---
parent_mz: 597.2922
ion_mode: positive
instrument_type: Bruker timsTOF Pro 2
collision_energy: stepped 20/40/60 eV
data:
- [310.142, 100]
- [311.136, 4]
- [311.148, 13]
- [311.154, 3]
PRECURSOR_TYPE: [2M+Na]+. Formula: C17H21NO3. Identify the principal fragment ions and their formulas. 310.142 C17H21NNaO3+.
